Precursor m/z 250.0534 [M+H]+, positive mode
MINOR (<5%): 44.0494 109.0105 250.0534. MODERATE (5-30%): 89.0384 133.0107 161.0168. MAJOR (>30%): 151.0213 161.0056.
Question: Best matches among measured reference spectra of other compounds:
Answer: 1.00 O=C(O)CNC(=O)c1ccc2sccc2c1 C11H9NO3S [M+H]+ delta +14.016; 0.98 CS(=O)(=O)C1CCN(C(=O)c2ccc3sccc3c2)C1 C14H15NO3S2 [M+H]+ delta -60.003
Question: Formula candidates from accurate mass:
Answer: C10H5F2N5O (-0.4 ppm), C12H11NO3S (+0.6 ppm), C7H14F3NOS2 (-3.1 ppm), C9H12FNO4S (-3.9 ppm), C6H12N5O2PS (+4.8 ppm); 12 CHNOPSFCl formulas within 5 ppm
Question: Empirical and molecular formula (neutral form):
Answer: C12H11NO3S
Question: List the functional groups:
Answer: carboxylic acid, amide, benzene ring, thiophene
Question: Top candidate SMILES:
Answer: CC(NC(=O)c1ccc2sccc2c1)C(=O)O
Question: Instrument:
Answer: Orbitrap ID-X
Question: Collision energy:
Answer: NCE 15/20/60 merged
